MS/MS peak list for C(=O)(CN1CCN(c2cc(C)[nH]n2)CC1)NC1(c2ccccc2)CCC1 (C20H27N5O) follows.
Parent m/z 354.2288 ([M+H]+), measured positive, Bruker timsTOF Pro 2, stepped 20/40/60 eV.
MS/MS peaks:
[70.066 4] [C4H8N+]|[77.039 5] [C6H5+]|[82.066 3] [C5H8N+]|[91.055 50] [C7H7+]|[98.072 5] [C4H8N3+]|[103.055 51] [C8H7+]|[108.056 4] [C5H6N3+]|[115.055 5] [C9H7+]|[116.063 10] [C9H8+]|[124.088 12] [C6H10N3+]|[129.071 9] [C10H9+]|[131.086 83] [C10H11+]|[136.087 10] [C7H10N3+]|[148.088 2] [C8H10N3+]|[149.083 10] [C7H9N4+]|[151.099 2] [C7H11N4+]|[164.106 43] [C10H14NO+]|[179.130 97] [C9H15N4+]|[224.151 100] [C10H18N5O+]|[354.230 98] [C20H28N5O+]
CCS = 192.2
